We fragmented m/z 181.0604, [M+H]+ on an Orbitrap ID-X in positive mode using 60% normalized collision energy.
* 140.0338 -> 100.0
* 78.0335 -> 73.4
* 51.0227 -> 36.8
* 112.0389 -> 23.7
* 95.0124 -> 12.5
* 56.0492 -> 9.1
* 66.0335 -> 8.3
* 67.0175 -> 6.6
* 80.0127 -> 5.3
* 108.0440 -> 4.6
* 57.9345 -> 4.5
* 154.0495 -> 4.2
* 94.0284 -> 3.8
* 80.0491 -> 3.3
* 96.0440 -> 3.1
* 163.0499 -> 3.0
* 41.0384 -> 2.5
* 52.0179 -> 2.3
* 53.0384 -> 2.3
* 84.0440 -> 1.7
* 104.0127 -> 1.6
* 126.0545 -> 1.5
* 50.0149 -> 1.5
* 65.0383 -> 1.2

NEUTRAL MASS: 180.0535
FORMULA: C8H8N2O3
SMILES: CNC(=O)c1ccc(C(=O)O)cn1
